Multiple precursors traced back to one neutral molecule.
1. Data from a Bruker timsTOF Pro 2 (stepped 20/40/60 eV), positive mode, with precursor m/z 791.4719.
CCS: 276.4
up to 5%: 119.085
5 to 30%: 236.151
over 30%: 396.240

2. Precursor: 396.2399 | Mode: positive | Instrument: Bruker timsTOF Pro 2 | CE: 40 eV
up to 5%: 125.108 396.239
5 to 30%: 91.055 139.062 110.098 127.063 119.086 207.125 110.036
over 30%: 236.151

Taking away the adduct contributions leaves 395.2323 from 791.4719 as [2M+H]+; 395.2326 from 396.2399 as [M+H]+.
1. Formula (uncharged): C22H29N5O2
2. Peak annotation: from the [M+H]+ precursor, 236.151 C11H18N5O+, 139.062 C5H7N4O+, 127.063 C4H7N4O+, 110.098 C7H12N+, 91.055 C7H7+
3. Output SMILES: n1(C)cnc(C(=O)N2CCC3(CCN(C(=O)CC(CC)c4ccccc4)C3)C2)n1
